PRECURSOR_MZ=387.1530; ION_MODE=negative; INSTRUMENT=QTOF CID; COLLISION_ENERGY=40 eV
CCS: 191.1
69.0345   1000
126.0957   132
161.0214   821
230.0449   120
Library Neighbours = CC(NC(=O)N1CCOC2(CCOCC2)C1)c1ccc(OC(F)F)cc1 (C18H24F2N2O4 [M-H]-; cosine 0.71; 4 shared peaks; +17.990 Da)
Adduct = [M-H]-
Candidate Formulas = C14H28ClF2N4O2P (-1.0 ppm), C18H23F3N2O4 (-1.8 ppm), C13H29FN4O4S2 (-3.0 ppm); 108 CHNOPSFCl formulas within 10 ppm
Formula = C18H23F3N2O4
Fragments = 161.0214 C7H4F3O-; 69.0345 C4H5O-
Rdbe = 7
Smiles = CC(NC(=O)N1CCOC2(CCOCC2)C1)c1ccc(OC(F)(F)F)cc1
